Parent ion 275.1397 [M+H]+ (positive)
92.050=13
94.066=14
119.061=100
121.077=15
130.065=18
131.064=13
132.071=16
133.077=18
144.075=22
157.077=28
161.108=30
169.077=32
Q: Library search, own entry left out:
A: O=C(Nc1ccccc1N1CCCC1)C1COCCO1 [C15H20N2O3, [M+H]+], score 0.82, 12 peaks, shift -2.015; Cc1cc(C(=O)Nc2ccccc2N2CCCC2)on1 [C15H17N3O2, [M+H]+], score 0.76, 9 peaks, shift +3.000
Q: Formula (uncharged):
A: C15H18N2O3
Q: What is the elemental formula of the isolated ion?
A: C15H19N2O3+
Q: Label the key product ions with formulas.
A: 169.077 C11H9N2+; 161.108 C10H13N2+; 119.061 C7H7N2+
Q: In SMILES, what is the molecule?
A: O=C(O)C1CC1C(=O)Nc1ccccc1N1CCCC1
Q: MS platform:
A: Bruker timsTOF Pro 2
Q: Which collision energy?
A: 60 eV
Q: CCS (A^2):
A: 166.5
